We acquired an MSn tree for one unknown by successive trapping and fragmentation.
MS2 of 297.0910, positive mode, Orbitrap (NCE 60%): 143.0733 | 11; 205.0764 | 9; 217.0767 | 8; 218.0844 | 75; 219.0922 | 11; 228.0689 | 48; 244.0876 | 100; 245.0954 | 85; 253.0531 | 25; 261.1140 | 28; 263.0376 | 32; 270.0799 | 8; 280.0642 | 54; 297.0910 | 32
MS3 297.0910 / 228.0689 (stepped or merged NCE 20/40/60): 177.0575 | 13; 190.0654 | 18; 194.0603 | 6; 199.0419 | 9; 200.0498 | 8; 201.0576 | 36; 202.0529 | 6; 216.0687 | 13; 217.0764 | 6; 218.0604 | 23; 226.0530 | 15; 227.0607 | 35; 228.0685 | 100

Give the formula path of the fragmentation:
C16H14ClN4+, minus ClH6N2 gives C16H8N2+
- PRECURSOR_TYPE: [M+H]+
- Elemental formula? C16H13ClN4
- Tentative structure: Nc1ccc(-c2cnc(N)c(-c3ccc(Cl)cc3)c2)cn1
